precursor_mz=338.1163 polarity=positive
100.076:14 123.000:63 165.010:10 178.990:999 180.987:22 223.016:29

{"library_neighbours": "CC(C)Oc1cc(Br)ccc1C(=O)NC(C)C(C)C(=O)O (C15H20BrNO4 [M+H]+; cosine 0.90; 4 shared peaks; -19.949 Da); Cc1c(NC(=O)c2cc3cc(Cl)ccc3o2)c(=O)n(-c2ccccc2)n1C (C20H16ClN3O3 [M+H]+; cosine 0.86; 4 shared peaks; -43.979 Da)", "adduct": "[M+H]+", "formula": "C17H20ClNO4", "fragments": "178.990 C9H4ClO2+; 123.000 C7H4Cl+", "smiles": "C1CN(C(=O)c2oc3ccccc3c2Cl)CC(COC(C)C)O1", "name": "4-(3-chloro-1-benzofuran-2-carbonyl)-2-[(propan-2-yloxy)methyl]morpholine", "instrument": "Bruker timsTOF Pro 2", "collision_energy": "40 eV", "ccs": "257.9"}
